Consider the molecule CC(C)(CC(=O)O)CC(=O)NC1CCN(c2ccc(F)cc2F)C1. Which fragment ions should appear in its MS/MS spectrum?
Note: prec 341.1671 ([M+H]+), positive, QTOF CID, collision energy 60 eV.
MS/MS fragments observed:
DOMINANT, 30-100%: 140.0314, 182.0786
INTERMEDIATE, 5-30%: 113.0206, 120.0251, 180.0623, 142.0470, 148.0314, 127.0365, 83.0505, 73.0660
MINOR, 0-5%: 166.0472, 154.0470, 162.0719, 95.0302, 167.0540
